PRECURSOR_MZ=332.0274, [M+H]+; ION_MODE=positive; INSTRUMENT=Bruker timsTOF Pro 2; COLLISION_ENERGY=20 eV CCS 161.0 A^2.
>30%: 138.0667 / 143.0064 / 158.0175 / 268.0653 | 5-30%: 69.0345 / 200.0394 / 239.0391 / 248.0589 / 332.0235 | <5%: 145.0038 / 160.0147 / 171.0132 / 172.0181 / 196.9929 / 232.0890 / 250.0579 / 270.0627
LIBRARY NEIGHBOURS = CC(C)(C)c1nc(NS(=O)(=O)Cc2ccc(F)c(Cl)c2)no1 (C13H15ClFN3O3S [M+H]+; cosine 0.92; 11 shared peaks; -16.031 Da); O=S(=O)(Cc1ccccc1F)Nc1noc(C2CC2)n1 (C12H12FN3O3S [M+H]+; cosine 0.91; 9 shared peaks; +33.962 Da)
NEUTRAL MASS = 331.0194
FORMULA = C12H11ClFN3O3S
FRAGMENTS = 143.0064 C7H5ClF+
SMILES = O=S(=O)(Cc1ccc(F)c(Cl)c1)Nc1noc(C2CC2)n1
